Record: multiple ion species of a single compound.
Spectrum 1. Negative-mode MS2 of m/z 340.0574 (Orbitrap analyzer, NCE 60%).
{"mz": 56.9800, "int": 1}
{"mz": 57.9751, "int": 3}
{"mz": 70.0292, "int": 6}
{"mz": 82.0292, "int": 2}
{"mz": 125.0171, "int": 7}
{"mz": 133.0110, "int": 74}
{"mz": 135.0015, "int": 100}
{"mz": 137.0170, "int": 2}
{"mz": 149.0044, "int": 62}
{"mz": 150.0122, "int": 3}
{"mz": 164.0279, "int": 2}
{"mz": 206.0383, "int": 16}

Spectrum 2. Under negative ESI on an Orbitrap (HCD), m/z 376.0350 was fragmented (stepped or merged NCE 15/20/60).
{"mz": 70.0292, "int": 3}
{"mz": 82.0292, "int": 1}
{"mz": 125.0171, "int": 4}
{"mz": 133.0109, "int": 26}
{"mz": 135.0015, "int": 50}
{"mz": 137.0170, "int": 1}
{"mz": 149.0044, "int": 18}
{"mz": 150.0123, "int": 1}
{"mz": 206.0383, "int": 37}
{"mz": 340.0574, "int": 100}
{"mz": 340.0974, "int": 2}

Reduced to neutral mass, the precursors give 341.0647 from 340.0574 as [M-H]-; 341.0656 from 376.0350 as [M+Cl]-.
Which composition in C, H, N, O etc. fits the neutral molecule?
C17H15N3OS2
Major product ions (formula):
from the [M-H]- precursor, 206.0383 C9H8N3OS-; 149.0044 C6H3N3S-; 135.0015 C6H3N2S-; 133.0110 C8H5S-; 70.0292 C3H4NO-
Translate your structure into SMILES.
CC(O)(CNc1nc2cnccc2s1)c1cc2ccccc2s1
Which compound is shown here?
2-(1-benzothiophen-2-yl)-1-({[1,3]thiazolo[4,5-c]pyridin-2-yl}amino)propan-2-ol
